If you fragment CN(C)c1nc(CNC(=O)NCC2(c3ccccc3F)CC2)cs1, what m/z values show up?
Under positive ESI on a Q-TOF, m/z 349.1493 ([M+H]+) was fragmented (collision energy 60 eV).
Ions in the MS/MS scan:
- 70.995 (21)
- 71.060 (18)
- 88.022 (4)
- 97.076 (58)
- 98.006 (5)
- 100.022 (7)
- 101.038 (4)
- 109.045 (25)
- 114.038 (10)
- 121.045 (5)
- 128.062 (3)
- 134.053 (4)
- 141.049 (100)
- 149.077 (3)
